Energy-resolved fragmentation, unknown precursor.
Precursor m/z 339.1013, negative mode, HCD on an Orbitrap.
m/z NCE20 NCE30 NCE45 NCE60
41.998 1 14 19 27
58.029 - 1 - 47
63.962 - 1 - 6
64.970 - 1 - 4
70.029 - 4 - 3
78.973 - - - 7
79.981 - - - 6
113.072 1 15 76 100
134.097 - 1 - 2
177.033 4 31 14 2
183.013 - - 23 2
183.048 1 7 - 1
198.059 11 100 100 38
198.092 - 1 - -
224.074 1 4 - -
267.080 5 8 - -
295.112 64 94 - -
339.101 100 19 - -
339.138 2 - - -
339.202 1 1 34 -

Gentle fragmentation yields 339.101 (C15H19N2O5S-) as the main ion, while stronger fragmentation makes 113.072 (C5H9N2O-) the main ion.
1. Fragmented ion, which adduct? [M-H]-
2. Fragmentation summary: 295.112 C14H19N2O3S-; 198.059 C9H12NO2S-; 183.013 C8H7O3S-; 177.033 C5H9N2O3S-; 113.072 C5H9N2O-; 58.029 C2H4NO-; 41.998 CNO-
3. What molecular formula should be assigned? C15H20N2O5S
4. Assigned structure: CC(C)c1ccc(C(=O)O)cc1S(=O)(=O)N1CCNC(=O)CC1
